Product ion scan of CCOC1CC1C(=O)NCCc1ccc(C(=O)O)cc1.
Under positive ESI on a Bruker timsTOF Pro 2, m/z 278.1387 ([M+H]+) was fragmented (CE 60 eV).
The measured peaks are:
77.0387	100
103.0542	64
105.0705	24
79.0526	21
129.0693	8
158.0954	5
104.0525	5
Collision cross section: 172.5
